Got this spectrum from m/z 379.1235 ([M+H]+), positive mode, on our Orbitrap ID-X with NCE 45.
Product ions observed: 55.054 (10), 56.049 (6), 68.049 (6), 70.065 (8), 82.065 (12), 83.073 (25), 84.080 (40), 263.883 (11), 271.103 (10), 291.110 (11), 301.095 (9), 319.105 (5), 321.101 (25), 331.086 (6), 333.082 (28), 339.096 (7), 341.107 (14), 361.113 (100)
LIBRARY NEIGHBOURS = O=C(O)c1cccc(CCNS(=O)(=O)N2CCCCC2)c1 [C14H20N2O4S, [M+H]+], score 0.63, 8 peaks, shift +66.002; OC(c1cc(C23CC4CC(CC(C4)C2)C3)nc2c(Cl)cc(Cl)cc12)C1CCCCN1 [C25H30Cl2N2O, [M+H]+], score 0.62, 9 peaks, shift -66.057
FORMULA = C17H16F6N2O
SMILES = OC(c1cc(C(F)(F)F)nc2c(C(F)(F)F)cccc12)C1CCCCN1
NAME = mefloquine
